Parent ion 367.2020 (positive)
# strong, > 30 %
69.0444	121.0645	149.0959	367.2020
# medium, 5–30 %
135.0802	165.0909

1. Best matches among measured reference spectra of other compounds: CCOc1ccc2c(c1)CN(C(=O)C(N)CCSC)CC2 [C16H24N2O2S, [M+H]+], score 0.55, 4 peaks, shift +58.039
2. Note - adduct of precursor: [M+H]+
3. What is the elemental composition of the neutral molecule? C22H26N2O3
4. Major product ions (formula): 165.0909 C10H13O2+, 149.0959 C10H13O+, 135.0802 C9H11O+, 121.0645 C8H9O+, 69.0444 C3H5N2+
5. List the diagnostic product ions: 121.0645 = methoxybenzyl
6. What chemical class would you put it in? Benzylethers
7. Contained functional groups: methoxy; benzene ring; imidazole
8. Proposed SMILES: n1(CC(OCCCc2ccc(OC)cc2)c2ccc(OC)cc2)ccnc1
9. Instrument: Orbitrap ID-X
10. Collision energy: NCE 20%
